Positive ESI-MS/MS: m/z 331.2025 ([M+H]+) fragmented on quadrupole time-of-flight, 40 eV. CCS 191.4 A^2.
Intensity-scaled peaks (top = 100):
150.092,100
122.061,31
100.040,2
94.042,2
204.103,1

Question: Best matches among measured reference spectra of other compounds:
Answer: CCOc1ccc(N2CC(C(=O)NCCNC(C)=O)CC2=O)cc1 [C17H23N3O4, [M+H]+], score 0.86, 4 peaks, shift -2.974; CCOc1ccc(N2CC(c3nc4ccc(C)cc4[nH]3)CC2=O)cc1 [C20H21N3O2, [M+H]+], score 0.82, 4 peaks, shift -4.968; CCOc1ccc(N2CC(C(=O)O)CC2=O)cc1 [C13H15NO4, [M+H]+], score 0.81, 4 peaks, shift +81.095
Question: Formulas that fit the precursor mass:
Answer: C17H31O4P (-2.3 ppm), C19H26N2O3 (+2.7 ppm), C14H26F4N2O2 (+6.6 ppm), C16H30N2O3S (-7.5 ppm), C16H27F5O (-9.0 ppm); 25 CHNOPSFCl formulas within 10 ppm
Question: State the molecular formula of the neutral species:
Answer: C19H26N2O3
Question: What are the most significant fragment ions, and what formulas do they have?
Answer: 150.092 C9H12NO+; 122.061 C7H8NO+
Question: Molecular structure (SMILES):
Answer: CCOc1ccc(N2CC(C(=O)NC3CCCCC3)CC2=O)cc1
